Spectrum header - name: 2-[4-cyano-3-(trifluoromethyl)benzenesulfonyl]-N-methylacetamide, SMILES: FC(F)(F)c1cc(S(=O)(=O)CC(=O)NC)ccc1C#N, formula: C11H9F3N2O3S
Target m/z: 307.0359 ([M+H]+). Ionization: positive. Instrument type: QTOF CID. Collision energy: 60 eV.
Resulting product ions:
170.0219	999
143.0092	176
120.0231	131
150.0138	106
120.0263	90
100.0183	76
103.0535	71
148.0314	70
184.0402	23
Collision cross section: 167.1
